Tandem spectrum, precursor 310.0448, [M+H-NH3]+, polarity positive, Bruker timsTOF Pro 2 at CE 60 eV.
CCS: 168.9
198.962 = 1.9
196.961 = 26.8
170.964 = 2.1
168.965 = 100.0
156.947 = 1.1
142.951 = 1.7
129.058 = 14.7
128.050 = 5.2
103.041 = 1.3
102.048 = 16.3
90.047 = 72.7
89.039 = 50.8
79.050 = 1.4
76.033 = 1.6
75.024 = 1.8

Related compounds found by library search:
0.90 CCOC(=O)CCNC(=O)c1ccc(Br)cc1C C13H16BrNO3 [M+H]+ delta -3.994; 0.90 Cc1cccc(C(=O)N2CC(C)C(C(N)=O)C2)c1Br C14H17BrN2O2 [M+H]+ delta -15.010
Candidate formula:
C14H19BrN2O2
Give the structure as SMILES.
CCCCN(CC(N)=O)C(=O)c1ccc(Br)cc1C
Proper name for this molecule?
2-[1-(4-bromo-2-methylphenyl)-N-butylformamido]acetamide
